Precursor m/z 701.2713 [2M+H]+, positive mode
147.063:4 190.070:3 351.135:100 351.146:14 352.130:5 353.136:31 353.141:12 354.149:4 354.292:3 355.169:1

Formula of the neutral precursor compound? C17H20ClFN4O. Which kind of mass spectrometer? Bruker timsTOF Pro 2. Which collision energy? 20 eV. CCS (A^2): 245.9.
